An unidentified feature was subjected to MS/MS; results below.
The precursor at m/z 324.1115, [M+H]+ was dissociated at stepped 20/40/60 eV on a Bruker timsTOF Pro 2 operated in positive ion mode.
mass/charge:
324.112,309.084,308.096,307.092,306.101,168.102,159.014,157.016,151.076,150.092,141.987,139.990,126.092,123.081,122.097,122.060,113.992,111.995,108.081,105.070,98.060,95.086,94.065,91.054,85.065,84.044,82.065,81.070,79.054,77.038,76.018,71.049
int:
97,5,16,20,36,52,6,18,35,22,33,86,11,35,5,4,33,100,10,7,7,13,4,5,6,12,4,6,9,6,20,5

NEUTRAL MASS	323.1037
PRECURSOR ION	C15H19ClN3O3+
FRAGMENTS	168.102 C9H14NO2+; 139.990 C6H3ClNO+; 111.995 C5H3ClN+
FORMULA	C15H18ClN3O3
RDBE	8
GROUPS	amide; lactam; pyridine; aryl chloride
SMILES	O=C1CCC(NC(=O)c2cncc(Cl)c2)C(C2CCCO2)N1
